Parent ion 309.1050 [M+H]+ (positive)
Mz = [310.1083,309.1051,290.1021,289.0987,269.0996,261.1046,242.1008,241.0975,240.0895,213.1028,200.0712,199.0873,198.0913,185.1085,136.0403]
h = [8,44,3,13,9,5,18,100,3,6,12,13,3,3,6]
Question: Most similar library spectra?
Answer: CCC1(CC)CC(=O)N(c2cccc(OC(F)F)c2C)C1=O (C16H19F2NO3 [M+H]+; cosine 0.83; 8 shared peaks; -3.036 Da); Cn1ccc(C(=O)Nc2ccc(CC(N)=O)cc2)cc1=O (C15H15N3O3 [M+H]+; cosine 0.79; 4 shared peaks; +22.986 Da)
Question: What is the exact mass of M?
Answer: 308.0972
Question: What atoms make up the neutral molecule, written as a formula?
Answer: C15H14F2N2O3
Question: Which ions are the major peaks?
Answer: 289.0987 C15H14FN2O3+, 241.0975 C14H13N2O2+, 240.0895 C14H12N2O2+, 213.1028 C13H13N2O+
Question: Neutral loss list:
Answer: FH (hydrogen fluoride) to 289.0987
Question: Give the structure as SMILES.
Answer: Cc1ccc(NC(=O)c2ccn(C)c(=O)c2)cc1OC(F)F
Question: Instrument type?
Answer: Bruker timsTOF Pro 2
Question: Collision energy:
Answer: 20 eV
Question: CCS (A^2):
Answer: 163.0
